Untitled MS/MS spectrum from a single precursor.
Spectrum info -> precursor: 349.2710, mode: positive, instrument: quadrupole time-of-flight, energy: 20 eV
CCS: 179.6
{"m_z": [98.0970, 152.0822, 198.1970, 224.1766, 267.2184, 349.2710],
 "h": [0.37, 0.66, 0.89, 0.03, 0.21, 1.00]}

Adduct [M+H]+ -> M = 349.2710 - 1.0073 = 348.2637 Da
Searched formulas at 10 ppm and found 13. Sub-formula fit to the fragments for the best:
C18H32N6O -0.1 ppm, 100%
C20H35F3O -0.8 ppm, 73%
C15H33FN6O2 -3.4 ppm, 60%
C18H37FN2OS +7.6 ppm, 68%
C22H36O3 -7.8 ppm, 73%
Anyone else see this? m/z 98.0970 fits C6H12N+ from C18H32N6O but nothing from C22H36O3.
Most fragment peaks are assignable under C18H32N6O, so it is kept (-0.1 ppm, RDBE 6).
Taking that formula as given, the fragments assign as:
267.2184 C14H27N4O+, loss of C4H6N2
224.1766 C12H22N3O+, loss of C6H11N3
198.1970 C11H24N3+, loss of C7H9N3O
152.0822 C7H10N3O+, loss of C11H23N3
98.0970 C6H12N+, loss of C12H21N5O
Suggested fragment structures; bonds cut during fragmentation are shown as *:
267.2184 *CCNC(=O)N1CCC(CN2CCN(C)CC2)CC1
224.1766 *C(=O)N1CCC(CN2CCN(C)CC2)CC1
198.1970 *N1CCC(CN2CCN(C)CC2)CC1
152.0822 *C(=O)NCCn1cc(C)cn1
Candidate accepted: O=C(NCCn1cc(C)cn1)N1CCC(CN2CCN(C)CC2)CC1, C18H32N6O.
